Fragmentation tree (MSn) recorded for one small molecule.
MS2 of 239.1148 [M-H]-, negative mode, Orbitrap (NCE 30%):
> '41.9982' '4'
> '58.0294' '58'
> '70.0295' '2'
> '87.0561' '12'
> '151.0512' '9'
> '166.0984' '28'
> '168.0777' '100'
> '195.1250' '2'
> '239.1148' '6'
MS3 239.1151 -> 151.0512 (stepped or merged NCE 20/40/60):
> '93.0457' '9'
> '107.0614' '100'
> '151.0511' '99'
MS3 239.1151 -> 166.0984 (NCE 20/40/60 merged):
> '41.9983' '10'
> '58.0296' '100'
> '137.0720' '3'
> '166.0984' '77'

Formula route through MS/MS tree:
C10H15N4O3- -(C3H8N2O)-> C7H7N2O2-
C10H15N4O3- -(C2H3NO2)-> C8H12N3O-
formula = C10H16N4O3
class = Organic acids and derivatives > Peptidomimetics > Hybrid peptides
smiles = Cn1cncc1CC(NC(=O)CCN)C(=O)O
name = Anserine
reported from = Pyropia yezoensis, Caenorhabditis elegans
